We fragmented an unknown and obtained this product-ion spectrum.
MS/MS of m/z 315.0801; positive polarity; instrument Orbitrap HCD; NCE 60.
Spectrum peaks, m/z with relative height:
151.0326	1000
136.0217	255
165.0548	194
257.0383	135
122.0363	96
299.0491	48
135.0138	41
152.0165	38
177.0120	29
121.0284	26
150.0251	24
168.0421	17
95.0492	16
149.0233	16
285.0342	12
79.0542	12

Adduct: [M+H]+
Formula: C16H14N2O3S
Smiles: COc1cccc(C(=O)Nc2ccc3ncsc3c2)c1OC
